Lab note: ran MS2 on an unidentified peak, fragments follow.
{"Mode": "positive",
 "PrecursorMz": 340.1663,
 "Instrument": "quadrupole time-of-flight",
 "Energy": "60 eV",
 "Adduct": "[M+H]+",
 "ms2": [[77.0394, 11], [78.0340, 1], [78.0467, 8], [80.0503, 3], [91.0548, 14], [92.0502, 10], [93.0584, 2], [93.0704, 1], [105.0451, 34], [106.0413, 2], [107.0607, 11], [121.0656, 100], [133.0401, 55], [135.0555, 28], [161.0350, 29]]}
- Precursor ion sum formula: C19H22N3O3+
- Neutral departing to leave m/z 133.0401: C12H17NO2
- What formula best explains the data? C19H21N3O3
- Index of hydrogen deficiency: 11
- Name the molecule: N-[4-(4-methoxyphenyl)butan-2-yl]-2-oxo-2,3-dihydro-1H-1,3-benzodiazole-5-carboxamide
- Structure, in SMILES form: c1cc(CCC(C)NC(=O)c2ccc3[nH]c(=O)[nH]c3c2)ccc1OC
